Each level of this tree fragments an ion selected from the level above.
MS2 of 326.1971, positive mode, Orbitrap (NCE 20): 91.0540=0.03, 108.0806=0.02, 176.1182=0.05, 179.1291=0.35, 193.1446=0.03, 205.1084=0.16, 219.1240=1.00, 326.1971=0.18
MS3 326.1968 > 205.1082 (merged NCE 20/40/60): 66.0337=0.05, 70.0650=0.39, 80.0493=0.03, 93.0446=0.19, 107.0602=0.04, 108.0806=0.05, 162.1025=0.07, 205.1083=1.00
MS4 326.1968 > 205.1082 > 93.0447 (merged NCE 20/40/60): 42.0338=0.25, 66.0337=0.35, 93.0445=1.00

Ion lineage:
C18H24N5O+ -(C8H11N)-> C10H13N4O+ -(C5H8N2O)-> C5H5N2+
adduct: [M+H]+
formula: C18H23N5O
smiles: O=C(NCc1ccccc1)NCC1CCN(c2ncccn2)CC1
